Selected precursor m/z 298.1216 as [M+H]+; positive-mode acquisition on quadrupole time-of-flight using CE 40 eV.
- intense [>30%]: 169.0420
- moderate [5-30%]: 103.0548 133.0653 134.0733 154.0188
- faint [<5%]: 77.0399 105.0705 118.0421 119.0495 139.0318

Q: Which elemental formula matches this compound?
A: C15H20ClNO3
Q: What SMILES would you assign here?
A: c1(Cl)cc(OC)ccc1CCNC(=O)C1(O)CCCC1
